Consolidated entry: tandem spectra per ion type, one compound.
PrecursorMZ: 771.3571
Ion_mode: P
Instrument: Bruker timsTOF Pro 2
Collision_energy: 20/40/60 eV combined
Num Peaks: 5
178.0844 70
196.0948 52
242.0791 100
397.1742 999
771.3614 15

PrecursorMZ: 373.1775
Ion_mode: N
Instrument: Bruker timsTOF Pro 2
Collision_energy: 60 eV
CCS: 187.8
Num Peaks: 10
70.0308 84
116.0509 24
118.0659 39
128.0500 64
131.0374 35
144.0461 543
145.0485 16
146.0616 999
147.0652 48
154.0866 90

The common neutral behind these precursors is 374.1839 from 771.3571 as [2M+Na]+; 374.1848 from 373.1775 as [M-H]-.
formula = C20H26N2O5
fragments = from the [M-H]- precursor, 154.0866 C8H12NO2-; 146.0616 C9H8NO-; 144.0461 C9H6NO-; 128.0500 C9H6N-; 70.0308 C3H4NO-
smiles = O=C(O)CCN(CC1CCCO1)C(=O)CCN1C(=O)CCc2ccccc21
name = 3-[3-(2-oxo-1,2,3,4-tetrahydroquinolin-1-yl)-N-[(oxolan-2-yl)methyl]propanamido]propanoic acid
